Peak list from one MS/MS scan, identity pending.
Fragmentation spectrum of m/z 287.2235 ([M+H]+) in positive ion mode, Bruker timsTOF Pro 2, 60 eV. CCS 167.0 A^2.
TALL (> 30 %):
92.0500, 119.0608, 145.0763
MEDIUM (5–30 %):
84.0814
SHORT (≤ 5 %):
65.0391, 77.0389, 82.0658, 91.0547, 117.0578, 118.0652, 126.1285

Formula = C17H26N4
Groups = secondary amine, tertiary amine, pyridine, piperidine, imidazole
Smiles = n1c(CNC2CCN(C(C)C)CC2)cn2cccc(C)c12
